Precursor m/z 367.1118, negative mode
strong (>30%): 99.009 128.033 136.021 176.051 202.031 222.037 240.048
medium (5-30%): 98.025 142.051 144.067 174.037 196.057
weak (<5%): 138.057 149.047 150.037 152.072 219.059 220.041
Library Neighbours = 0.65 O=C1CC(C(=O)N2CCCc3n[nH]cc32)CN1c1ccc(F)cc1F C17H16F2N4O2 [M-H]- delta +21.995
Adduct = [M-H]-
Neutral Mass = 368.1184
Candidate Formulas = C17H18F2N2O5 (+1.9 ppm), C17H18F6O2 (-5.5 ppm), C10H23F2N2O8P (+8.3 ppm); 119 CHNOPSFCl formulas within 10 ppm
Formula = C17H18F2N2O5
Groups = carboxylic acid, amide, lactam, benzene ring, morpholine, aryl fluoride
Smiles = O=C(O)CC1CN(C(=O)C2CC(=O)N(c3ccc(F)cc3F)C2)CCO1
Instrument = Bruker timsTOF Pro 2
Collision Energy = 40 eV
Ccs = 182.0
